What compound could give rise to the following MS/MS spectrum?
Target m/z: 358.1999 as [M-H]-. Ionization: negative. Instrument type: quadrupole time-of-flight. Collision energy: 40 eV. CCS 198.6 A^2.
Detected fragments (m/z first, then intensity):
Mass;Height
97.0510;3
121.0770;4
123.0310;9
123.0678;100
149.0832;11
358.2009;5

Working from [M-H]-: M = 358.1999 + 1.0073 = 359.2072 Da.
Mass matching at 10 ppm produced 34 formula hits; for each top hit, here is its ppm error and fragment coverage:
C17H25N7O2 +0.6 ppm, 100%
C14H26FN7O3 -2.6 ppm, 100%
C15H24F3N7 +7.4 ppm, 100%
Fragment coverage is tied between C17H25N7O2 and C15H24F3N7; the assignment is C17H25N7O2 (+0.6 ppm, RDBE 9).
Taking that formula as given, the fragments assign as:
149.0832 C7H9N4-, loss of C10H15N3O2
123.0678 C5H7N4-, loss of C12H17N3O2
121.0770 C7H9N2-, loss of C10H15N5O2
Q: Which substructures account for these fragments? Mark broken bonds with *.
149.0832 *CCN(CC*)c1nc(C)n[nH]1
Record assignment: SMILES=Cc1n[nH]c(N2CCN(C(=O)c3c4c(nn3C)C(C)OC(C)C4)CC2)n1; formula=C17H25N7O2
Any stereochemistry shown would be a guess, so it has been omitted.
